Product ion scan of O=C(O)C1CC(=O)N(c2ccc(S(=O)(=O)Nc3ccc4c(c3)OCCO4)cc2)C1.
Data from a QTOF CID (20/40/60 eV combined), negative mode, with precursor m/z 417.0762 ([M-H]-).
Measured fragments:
417.076 / 100
317.061 / 42
373.087 / 32
159.069 / 29
118.030 / 18
289.030 / 14
181.992 / 12
99.009 / 11
387.065 / 5
223.032 / 5
134.025 / 5
175.064 / 5
261.034 / 3
Collision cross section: 183.9
